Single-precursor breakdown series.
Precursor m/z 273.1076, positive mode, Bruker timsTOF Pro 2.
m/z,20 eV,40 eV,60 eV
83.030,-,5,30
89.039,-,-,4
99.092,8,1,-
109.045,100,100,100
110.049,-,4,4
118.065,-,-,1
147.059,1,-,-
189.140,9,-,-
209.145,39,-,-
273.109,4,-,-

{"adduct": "[M+H]+", "formula": "C12H17FN2O2S", "smiles": "CC1CN(S(=O)(=O)Cc2ccc(F)cc2)CCN1"}
